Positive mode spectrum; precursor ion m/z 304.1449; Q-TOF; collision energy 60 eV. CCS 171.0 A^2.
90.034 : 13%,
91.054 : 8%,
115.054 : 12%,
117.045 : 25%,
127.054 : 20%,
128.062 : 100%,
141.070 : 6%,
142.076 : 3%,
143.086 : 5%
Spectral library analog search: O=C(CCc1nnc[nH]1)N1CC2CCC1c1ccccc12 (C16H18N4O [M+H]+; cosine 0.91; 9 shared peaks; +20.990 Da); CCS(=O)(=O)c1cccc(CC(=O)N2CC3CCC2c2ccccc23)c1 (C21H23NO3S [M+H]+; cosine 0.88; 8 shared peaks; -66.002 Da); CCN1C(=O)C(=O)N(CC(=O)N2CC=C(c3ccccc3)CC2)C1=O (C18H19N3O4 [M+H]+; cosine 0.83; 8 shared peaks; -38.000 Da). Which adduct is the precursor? [M+H]+. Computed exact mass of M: 303.1372. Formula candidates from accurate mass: C11H19ClFN7 (+0.6 ppm), C19H17N3O (+1.5 ppm), C9H15F2N9O (+2.8 ppm), C9H18FN9S (-4.5 ppm), C14H23FNO3P (-7.7 ppm); 29 CHNOPSFCl formulas within 10 ppm. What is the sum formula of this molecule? C19H17N3O. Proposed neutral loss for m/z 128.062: C9H10N3O. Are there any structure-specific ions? 91.054 = benzyl/tropylium. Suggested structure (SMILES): Cc1nc(C(=O)NC2C3CCc4ccccc4C32)ccc1C#N.
